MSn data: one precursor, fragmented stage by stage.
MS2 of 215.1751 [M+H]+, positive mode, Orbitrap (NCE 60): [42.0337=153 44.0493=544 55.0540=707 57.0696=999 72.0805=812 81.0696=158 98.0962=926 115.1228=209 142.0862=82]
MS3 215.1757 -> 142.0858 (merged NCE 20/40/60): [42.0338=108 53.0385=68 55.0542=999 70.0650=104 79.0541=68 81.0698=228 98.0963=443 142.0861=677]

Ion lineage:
C11H23N2O2+ -(C4H11N)-> C7H12NO2+
formula: C11H22N2O2
smiles: CC1(C)CN(C(=O)OC(C)(C)C)CCN1
